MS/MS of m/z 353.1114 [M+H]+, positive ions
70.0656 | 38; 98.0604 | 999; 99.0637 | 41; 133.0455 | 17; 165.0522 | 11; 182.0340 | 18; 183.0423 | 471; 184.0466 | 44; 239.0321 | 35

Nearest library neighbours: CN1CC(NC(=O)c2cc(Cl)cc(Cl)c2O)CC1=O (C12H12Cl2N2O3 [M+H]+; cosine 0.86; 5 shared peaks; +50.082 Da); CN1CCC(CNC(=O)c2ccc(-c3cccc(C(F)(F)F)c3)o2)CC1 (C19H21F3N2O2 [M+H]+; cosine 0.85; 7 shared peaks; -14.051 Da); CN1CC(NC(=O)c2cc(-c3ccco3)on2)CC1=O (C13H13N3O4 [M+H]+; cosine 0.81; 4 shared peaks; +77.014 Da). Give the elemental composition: C17H15F3N2O3. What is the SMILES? CN1CC(NC(=O)c2ccc(-c3cccc(C(F)(F)F)c3)o2)CC1=O. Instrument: Bruker timsTOF Pro 2. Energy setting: 60 eV. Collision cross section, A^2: 188.1.
